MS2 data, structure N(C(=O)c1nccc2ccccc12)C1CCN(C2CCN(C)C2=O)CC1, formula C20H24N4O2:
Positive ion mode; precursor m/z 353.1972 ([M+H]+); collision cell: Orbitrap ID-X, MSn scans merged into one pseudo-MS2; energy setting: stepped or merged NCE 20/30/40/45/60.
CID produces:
strong (>30%): 99.092 [C5H11N2+] 110.096 [C7H12N+] 127.087 [C6H11N2O+] 181.134 [C10H17N2O+] 353.197 [C20H25N4O2+]
medium (5-30%): 44.050 [C2H6N+] 55.054 [C4H7+] 56.049 [C3H6N+] 58.065 [C3H8N+] 83.073 [C5H9N+] 146.060 [C9H8NO+] 225.102 [C14H13N2O+]
